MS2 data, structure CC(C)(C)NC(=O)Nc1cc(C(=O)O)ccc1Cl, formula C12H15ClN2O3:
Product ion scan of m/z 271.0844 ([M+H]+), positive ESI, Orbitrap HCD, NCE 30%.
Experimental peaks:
# major (above 30% of base peak)
197.0108 [C8H6ClN2O2+]
# moderate (5-30%)
161.0341 [C8H5N2O2+],215.0215 [C8H8ClN2O3+],179.9845 [C8H3ClNO2+],172.0157 [C7H7ClNO2+],57.0696 [C4H9+]
